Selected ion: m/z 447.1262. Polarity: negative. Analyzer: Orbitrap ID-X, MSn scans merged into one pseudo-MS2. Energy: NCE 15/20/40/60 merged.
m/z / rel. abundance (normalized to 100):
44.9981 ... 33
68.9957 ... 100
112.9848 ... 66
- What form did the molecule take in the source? [M+Cl]-
- So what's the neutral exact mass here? 412.1569
- What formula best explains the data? C21H24N4O3S
- What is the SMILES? COc1ccc(CNC(=O)CSc2nnc(COc3ccccc3C)n2C)cc1
